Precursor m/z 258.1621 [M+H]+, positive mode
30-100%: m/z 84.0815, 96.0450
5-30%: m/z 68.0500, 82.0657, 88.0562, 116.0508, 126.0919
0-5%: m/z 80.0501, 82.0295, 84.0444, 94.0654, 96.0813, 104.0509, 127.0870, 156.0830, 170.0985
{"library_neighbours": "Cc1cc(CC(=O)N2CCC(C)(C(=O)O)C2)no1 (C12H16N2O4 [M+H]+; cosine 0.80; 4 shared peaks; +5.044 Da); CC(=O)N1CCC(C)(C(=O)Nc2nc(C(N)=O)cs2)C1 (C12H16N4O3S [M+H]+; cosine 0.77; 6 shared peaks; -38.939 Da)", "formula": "C12H20FN3O2", "smiles": "CC(=O)NC1CCCN(C(=O)C2(F)CCNC2)C1", "instrument": "Bruker timsTOF Pro 2", "collision_energy": "60 eV", "ccs": "158.1"}
